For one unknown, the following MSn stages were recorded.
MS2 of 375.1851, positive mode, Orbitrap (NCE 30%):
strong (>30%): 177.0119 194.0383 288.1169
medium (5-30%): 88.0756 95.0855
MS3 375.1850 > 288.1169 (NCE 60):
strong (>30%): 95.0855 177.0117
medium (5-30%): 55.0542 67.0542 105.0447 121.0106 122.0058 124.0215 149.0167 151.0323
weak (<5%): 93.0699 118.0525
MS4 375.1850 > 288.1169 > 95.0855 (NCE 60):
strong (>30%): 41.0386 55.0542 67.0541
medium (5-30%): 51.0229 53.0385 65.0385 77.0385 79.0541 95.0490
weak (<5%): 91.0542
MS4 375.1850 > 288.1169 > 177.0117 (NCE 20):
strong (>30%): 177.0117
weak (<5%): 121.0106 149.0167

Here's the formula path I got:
C19H27N4O2S+ -(C4H9NO)-> C15H18N3OS+ -(C8H7N3OS)-> C7H11+
C19H27N4O2S+ -(C4H9NO)-> C15H18N3OS+ -(C7H13N)-> C8H5N2OS+
{"adduct": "[M+H]+", "formula": "C19H26N4O2S", "smiles": "CC(NC(=O)c1ccc(-c2ccn[nH]2)s1)C1(N2CCOCC2)CCCC1"}
